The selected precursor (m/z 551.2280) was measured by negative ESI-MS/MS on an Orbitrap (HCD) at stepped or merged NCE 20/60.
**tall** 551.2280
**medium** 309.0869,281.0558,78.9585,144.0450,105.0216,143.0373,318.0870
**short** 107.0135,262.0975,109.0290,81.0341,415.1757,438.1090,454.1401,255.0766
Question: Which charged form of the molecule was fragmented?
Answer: [M-H]-
Question: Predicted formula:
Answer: C32H32N4O5
Question: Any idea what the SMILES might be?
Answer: Cc1ccc(NC(=O)c2ccc3c(c2)OCCO3)cc1NC(=O)c1ccc2nc(OCCN3CCCC3)ccc2c1
